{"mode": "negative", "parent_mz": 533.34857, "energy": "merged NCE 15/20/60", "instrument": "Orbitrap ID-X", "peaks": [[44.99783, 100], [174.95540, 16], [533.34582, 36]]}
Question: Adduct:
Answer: [M+HCOO]-
Question: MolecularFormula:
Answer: C30H48O5
Question: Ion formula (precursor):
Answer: C31H49O7-
Question: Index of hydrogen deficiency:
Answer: 7
Question: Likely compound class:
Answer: Triterpenoids
Question: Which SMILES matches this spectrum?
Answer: CC1CC(C(O)C(C)(C)O)OC2CC3(C)C(=C12)CC(O)C1C2(C)CCC(=O)C(C)(C)C2CCC13C
Question: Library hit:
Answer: alisol F
